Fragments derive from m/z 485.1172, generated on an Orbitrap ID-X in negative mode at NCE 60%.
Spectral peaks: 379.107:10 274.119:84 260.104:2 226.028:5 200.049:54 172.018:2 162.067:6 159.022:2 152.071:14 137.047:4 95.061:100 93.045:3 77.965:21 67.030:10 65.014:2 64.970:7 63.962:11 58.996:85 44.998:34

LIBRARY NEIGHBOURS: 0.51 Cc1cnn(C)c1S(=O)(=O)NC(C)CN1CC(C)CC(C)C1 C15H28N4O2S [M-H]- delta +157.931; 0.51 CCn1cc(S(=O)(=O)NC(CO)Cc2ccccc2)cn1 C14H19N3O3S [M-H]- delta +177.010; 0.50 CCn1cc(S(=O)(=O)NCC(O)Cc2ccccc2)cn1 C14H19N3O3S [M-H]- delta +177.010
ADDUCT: [M+HCOO]-
CANDIDATE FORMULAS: C18H24N4O5S2 (+0.4 ppm), C23H18F2N2O5 (+1.4 ppm), C19H26ClN4O2PS (-2.9 ppm); 148 CHNOPSFCl formulas within 5 ppm
FORMULA: C18H24N4O5S2
FRAGMENTS: 274.119 C14H16N3O3-; 95.061 C5H7N2-; 58.996 C2H3S-
RDBE: 9
SMILES: CCn1cc(C(=O)Nc2cc(OC)cc(OC)c2)c(S(=O)(=O)N2CCSCC2)n1
NAME: N-(3,5-DIMETHOXYPHENYL)-1-ETHYL-3-(THIOMORPHOLINE-4-SULFONYL)-1H-PYRAZOLE-4-CARBOXAMIDE
